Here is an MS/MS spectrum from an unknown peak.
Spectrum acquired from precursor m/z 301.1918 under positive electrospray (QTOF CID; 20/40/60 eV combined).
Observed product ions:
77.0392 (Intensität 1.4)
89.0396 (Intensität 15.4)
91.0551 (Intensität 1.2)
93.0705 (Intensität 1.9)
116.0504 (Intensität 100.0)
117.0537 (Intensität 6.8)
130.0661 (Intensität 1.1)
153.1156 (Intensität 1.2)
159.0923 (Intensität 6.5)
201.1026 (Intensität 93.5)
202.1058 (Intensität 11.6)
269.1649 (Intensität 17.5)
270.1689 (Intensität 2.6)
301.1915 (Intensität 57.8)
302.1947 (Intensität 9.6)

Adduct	[M+H]+
Formula	C18H24N2O2
Groups	methoxy, tertiary amine, nitrile, benzene ring, morpholine
Name	3-{[3-(2-methoxycyclopentyl)morpholin-4-yl]methyl}benzonitrile
Smiles	COC1CCCC1C1COCCN1Cc1cccc(C#N)c1
